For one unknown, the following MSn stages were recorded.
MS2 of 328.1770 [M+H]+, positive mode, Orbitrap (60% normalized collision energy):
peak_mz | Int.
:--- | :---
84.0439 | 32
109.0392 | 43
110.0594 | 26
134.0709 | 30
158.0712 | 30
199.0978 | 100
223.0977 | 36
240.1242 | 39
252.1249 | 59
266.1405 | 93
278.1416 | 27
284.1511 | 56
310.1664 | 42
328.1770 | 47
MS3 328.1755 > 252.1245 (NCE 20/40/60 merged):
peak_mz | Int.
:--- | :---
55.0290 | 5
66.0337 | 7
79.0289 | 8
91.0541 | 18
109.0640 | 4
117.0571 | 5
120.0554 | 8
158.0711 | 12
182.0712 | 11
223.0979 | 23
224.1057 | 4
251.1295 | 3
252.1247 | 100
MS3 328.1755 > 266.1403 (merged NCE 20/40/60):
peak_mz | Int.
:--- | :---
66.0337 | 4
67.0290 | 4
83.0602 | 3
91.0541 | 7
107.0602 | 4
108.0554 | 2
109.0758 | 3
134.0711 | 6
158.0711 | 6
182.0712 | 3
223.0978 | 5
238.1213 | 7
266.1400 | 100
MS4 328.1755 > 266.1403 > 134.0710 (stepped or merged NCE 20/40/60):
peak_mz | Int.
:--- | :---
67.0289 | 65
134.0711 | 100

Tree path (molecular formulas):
C17H22N5O2+ -(C3H8O2)-> C14H14N5+
C17H22N5O2+ -(C2H6O2)-> C15H16N5+
{"formula": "C17H21N5O2", "smiles": "Cc1cccc(-c2nc3nc(C)cc(N(CCO)CCO)n3n2)c1", "name": "2-[(2-HYDROXYETHYL)[5-METHYL-2-(3-METHYLPHENYL)-[1,2,4]TRIAZOLO[1,5-A]PYRIMIDIN-7-YL]AMINO]ETHAN-1-OL"}
